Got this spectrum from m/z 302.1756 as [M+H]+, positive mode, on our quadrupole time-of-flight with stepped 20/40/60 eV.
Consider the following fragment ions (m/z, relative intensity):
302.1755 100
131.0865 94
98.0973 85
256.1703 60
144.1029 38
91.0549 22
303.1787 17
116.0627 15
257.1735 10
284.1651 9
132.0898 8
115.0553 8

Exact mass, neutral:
301.1678
The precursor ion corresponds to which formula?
C18H24NO3+
Annotated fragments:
284.1651 C18H22NO2+; 256.1703 C17H22NO+; 144.1029 C7H14NO2+; 131.0865 C10H11+; 116.0627 C9H8+; 115.0553 C9H7+; 98.0973 C6H12N+; 91.0549 C7H7+
Neutral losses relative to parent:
H2O (water) to 284.1651; CH2O2 (formic acid (or H2O + CO)) to 256.1703
Suggest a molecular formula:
C18H23NO3
Which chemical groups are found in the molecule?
carboxylic acid, amide, benzene ring, piperidine
Enter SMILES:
C(=O)(O)C1(C)CCCN(C(=O)Cc2ccc3c(c2)CCC3)C1
